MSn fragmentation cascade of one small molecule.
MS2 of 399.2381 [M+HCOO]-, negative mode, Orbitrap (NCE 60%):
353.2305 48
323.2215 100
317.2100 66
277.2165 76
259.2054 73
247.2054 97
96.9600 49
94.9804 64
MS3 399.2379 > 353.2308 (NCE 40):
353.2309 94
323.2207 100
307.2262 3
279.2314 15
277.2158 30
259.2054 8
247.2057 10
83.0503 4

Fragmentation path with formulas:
C21H35O7- -(CH2O2)-> C20H33O5-
What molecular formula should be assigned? C20H34O5. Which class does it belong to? Lipids and lipid-like molecules > Prenol lipids > Diterpenoids. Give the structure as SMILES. CC1CCC2(CO)C(C(=O)O)=CCCC2C1(C)CCC(CO)CCO.
